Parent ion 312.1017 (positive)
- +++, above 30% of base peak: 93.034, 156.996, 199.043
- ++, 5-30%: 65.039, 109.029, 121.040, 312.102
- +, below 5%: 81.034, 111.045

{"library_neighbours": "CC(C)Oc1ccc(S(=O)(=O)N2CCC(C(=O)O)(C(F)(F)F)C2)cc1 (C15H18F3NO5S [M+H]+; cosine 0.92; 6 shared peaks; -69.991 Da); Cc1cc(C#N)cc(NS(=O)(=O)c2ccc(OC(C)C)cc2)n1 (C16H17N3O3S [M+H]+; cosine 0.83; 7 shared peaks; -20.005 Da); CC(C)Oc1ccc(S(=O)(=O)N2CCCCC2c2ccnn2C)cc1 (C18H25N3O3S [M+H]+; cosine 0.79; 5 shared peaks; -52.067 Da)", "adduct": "[M+H]+", "formula": "C13H17N3O4S", "fragments": "199.043 C9H11O3S+; 156.996 C6H5O3S+; 93.034 C6H5O+; 65.039 C5H5+", "smiles": "CC(C)Oc1ccc(S(=O)(=O)Nc2nnc(CC)o2)cc1", "instrument": "Bruker timsTOF Pro 2", "collision_energy": "20/40/60 eV combined", "ccs": "175.9"}
